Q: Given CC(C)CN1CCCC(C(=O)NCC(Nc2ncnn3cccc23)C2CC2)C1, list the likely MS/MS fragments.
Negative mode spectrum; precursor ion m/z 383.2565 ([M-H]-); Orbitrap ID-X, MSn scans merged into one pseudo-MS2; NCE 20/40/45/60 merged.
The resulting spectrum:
41.0144 (5), 41.9983 (6, CNO-), 50.0035 (9, C3N-), 64.0192 (6, C4H2N-), 66.0097 (3), 91.0302 (79), 133.0519 (100, C6H5N4-), 183.1501 (13, C10H19N2O-), 185.0832 (2, C10H9N4-), 216.1254 (80, C11H14N5-), 383.2564 (58, C21H31N6O-)
